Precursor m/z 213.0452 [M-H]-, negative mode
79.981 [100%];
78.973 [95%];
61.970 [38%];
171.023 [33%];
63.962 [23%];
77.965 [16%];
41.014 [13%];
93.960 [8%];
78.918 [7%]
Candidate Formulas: C7H10N4O2S (+0.1 ppm), C7H16ClO3P (-0.4 ppm), C7H7F5N2 (-2.2 ppm), C5H12FN2O4P (+2.8 ppm), C15H6N2 (-2.9 ppm); 8 CHNOPSFCl formulas within 5 ppm
Formula: C7H10N4O2S
Fragments: 63.962 O2S-, 41.014 CHN2-
Smiles: NC(N)=NS(=O)(=O)c1ccc(N)cc1
Name: sulfaguanidine
Instrument: Orbitrap ID-X
Collision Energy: NCE 60%
